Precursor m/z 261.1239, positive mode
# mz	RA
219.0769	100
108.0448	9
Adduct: [M+H]+
Candidate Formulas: C9H19F3N2OS (-1.5 ppm), C14H16N2O3 (+2.0 ppm), C11H17FN2O4 (-2.4 ppm), C12H18F2N2S (+2.9 ppm); 18 CHNOPSFCl formulas within 10 ppm
Formula: C14H16N2O3
Groups: amide; pyridine; furan
Smiles: CC(C)Oc1ccc(CNC(=O)c2ccoc2)cn1
Instrument: Bruker timsTOF Pro 2
Collision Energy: 20 eV
Ccs: 163.7
